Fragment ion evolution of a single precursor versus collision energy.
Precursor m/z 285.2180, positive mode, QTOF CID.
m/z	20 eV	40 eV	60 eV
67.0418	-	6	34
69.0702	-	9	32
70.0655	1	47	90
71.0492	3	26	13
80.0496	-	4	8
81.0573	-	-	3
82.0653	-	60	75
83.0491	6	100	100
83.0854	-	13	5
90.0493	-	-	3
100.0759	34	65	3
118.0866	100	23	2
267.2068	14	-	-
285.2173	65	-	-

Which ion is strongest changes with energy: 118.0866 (C5H12NO2+) at the low end, 83.0491 (C5H7O+) at the high end.
Adduct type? [M+H]+. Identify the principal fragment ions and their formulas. 267.2068 C15H27N2O2+, 118.0866 C5H12NO2+, 100.0759 C5H10NO+, 83.0854 C6H11+, 83.0491 C5H7O+, 82.0653 C5H8N+, 71.0492 C4H7O+, 70.0655 C4H8N+. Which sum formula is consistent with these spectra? C15H28N2O3. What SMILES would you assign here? CC1(CNC(=O)NCC2(O)CCOC2)CCCCCC1.
